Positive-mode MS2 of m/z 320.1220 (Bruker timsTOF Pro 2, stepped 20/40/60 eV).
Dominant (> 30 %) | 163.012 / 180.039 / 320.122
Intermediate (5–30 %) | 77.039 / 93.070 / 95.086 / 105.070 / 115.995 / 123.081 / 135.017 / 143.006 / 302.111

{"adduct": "[M+H]+", "formula": "C13H16F3N3O3", "smiles": "C1COCCC12C(O)CC2NC(=O)c1nc[nH]c1C(F)(F)F"}
